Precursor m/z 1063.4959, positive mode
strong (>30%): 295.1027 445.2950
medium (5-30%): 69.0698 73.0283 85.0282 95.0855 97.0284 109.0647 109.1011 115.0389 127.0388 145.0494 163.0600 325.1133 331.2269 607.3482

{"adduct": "[M+H]+", "formula": "C50H78O24", "precursor_ion": "C50H79O24+", "diagnostic_ions": "69.0698 = prenyl cation", "class": "Steroids and steroid derivatives / Steroidal glycosides", "smiles": "CC1CCC2(OC1)OC1CC3C4CCC5CC(OC6OC(CO)C(OC7OC(CO)C(O)C(OC8OCC(O)C(O)C8O)C7OC7OC(CO)C(O)C(O)C7O)C(O)C6O)C(O)CC5(C)C4=CC(=O)C3(C)C1C2C", "reported_from": "Hosta sieboldii, Hosta longipes", "instrument": "Orbitrap ID-X, MSn scans merged into one pseudo-MS2", "collision_energy": "merged NCE 15/20/40/60"}
